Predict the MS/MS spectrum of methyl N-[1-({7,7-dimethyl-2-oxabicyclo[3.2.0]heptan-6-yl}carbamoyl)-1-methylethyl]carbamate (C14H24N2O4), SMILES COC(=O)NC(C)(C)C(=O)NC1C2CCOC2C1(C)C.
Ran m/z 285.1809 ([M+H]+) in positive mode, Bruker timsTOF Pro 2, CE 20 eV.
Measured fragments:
strong (>30%): 116.071 [C5H10NO2+] 142.123 [C8H16NO+] 285.181 [C14H25N2O4+]
medium (5-30%): 125.096 [C8H13O+] 144.066 [C6H10NO3+] 182.154 [C11H20NO+] 253.155 [C13H21N2O3+]
weak (<5%): 210.148 [C12H20NO2+]
CCS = 163.8
